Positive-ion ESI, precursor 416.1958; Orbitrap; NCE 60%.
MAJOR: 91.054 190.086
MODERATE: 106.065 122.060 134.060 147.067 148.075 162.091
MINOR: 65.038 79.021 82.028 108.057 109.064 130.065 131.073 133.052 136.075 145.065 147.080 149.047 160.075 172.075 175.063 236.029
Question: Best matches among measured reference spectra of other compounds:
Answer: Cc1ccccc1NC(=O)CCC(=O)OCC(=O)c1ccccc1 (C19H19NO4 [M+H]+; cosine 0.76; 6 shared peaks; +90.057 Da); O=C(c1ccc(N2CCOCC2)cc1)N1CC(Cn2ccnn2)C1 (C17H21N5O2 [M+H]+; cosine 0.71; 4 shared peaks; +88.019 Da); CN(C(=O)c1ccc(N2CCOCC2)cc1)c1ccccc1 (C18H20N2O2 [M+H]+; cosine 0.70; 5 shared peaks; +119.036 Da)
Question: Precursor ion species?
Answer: [M+H]+
Question: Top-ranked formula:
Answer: C25H25N3O3
Question: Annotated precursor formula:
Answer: C25H26N3O3+
Question: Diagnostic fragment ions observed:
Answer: 91.054 = benzyl/tropylium
Question: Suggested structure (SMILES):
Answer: COc1ccc(N2CC(NC(=O)N(Cc3ccccc3)c3ccccc3)CC2=O)cc1
